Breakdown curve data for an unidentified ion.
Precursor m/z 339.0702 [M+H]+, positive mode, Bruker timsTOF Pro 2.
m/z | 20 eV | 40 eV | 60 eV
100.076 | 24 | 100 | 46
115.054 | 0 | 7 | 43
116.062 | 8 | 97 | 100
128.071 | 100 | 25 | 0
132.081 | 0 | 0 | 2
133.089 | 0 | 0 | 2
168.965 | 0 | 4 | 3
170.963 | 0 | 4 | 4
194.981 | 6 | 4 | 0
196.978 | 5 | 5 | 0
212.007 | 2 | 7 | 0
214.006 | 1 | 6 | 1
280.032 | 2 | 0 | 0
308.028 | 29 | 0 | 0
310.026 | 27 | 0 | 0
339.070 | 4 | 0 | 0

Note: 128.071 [C6H10NO2+] is the top peak at low CE, replaced by 116.062 [C9H8+] once the energy is high.
{"fragments": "308.028 C14H15BrNO2+; 128.071 C6H10NO2+; 116.062 C9H8+; 115.054 C9H7+; 100.076 C5H10NO+", "formula": "C15H19BrN2O2", "smiles": "C(CCC(=O)NC1CC1c1ccc(Br)cc1)C(=O)NC"}
